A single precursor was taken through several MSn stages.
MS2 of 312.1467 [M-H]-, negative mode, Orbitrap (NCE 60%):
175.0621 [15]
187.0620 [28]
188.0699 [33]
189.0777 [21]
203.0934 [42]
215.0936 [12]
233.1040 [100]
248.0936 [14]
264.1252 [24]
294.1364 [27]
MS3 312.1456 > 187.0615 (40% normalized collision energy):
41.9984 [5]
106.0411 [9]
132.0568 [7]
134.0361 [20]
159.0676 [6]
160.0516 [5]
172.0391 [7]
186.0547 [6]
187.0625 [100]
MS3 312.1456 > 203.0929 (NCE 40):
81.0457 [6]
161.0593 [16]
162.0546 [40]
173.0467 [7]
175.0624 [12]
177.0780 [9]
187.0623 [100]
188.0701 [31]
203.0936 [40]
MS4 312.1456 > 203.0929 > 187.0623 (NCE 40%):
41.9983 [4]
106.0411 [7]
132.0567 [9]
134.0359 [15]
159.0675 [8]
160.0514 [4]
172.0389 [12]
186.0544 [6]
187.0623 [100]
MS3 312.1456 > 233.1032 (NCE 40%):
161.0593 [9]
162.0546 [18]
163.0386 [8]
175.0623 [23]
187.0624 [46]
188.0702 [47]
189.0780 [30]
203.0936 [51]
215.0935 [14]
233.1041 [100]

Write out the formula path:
C16H18N5O2- -(C7H11NO)-> C9H7N4O-
C16H18N5O2- -(C6H7NO)-> C10H11N4O- -(CH4)-> C9H7N4O-
C16H18N5O2- -(C5H5N)-> C11H13N4O2-
1. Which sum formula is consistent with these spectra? C16H19N5O2
2. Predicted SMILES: Cc1nc(N2CCOCC2)nc(C)c1NC(=O)c1ccncc1
